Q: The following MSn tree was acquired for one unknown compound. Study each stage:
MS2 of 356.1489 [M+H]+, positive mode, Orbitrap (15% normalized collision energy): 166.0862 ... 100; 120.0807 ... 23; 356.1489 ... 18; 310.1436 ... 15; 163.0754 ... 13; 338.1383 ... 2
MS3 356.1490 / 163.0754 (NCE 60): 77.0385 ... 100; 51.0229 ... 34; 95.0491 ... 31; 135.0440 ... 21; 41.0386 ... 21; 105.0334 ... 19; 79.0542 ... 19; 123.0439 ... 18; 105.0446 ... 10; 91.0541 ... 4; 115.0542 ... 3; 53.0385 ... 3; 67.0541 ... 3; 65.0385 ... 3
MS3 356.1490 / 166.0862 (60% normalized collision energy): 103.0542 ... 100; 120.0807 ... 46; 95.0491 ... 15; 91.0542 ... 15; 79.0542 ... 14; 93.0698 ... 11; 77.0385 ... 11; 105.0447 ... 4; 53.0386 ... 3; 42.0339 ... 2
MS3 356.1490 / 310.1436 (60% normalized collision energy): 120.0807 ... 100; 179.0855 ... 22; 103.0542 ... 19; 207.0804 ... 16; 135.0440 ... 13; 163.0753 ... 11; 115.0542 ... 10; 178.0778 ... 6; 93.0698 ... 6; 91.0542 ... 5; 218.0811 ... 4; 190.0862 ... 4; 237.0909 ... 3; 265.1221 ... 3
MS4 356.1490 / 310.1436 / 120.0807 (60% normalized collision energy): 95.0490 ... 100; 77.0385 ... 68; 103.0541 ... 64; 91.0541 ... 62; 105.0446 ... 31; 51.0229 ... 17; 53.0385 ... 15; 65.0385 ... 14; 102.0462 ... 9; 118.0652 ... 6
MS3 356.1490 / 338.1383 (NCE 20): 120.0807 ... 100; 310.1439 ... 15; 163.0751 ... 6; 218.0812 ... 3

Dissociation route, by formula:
C20H22NO5+, minus C10H11NO3 gives C10H11O2+
C20H22NO5+, minus C11H10O3 gives C9H12NO2+
C20H22NO5+, minus CH2O2 gives C19H20NO3+, minus C11H10O3 gives C8H10N+
C20H22NO5+, minus H2O gives C20H20NO4+
1. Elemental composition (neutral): C20H21NO5
2. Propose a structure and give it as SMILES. O=C(Cc1ccc2c(c1)OCCCO2)NC(Cc1ccccc1)C(=O)O
